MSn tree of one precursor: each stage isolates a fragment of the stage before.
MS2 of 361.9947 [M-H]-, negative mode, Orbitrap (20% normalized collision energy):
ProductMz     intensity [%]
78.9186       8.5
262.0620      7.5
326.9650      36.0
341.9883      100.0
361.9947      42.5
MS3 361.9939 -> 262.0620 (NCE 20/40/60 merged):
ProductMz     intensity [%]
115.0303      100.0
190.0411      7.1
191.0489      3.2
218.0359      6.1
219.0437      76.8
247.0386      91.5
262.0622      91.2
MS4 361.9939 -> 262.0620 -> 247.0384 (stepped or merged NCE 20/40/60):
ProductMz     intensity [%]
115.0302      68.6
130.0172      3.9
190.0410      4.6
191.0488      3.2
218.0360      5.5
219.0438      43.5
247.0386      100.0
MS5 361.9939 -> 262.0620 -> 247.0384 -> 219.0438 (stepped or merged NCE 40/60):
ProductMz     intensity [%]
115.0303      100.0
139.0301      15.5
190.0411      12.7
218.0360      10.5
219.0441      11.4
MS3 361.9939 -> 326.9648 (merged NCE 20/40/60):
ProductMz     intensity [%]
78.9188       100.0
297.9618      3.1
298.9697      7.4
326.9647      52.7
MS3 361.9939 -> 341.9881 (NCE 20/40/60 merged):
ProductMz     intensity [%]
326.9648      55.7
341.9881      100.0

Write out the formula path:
C15H10BrFN3O2- -(BrFH2)-> C15H8N3O2- -(CH3)-> C14H5N3O2- -(CO)-> C13H5N3O-
C15H10BrFN3O2- -(CH4F)-> C14H6BrN3O2-
C15H10BrFN3O2- -(FH)-> C15H9BrN3O2-
{"formula": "C15H11BrFN3O2", "smiles": "COc1cc2c(Nc3ccc(Br)cc3F)ncnc2cc1O"}
